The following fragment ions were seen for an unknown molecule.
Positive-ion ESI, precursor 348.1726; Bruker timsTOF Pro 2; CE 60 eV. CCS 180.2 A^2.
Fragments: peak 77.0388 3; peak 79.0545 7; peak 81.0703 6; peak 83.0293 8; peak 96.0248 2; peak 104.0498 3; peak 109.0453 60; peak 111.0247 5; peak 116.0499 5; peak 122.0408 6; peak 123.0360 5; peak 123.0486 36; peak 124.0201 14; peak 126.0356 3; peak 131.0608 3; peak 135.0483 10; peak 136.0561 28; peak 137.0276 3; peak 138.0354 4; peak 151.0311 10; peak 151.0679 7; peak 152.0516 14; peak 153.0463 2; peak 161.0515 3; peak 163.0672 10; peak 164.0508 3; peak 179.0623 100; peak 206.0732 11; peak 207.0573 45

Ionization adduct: [M+H]+. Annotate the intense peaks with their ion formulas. 207.0573 C10H8FN2O2+, 179.0623 C9H8FN2O+, 136.0561 C8H7FN+, 123.0486 C7H6FN+, 109.0453 C7H6F+. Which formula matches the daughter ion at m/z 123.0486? C7H6FN+. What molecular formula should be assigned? C18H22FN3O3. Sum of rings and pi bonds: 9. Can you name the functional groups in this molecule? amide; urea; benzene ring; morpholine; aryl fluoride. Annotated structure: O=C1NCCN1c1ccc(F)c(C(=O)N2CCOCC23CCCC3)c1.
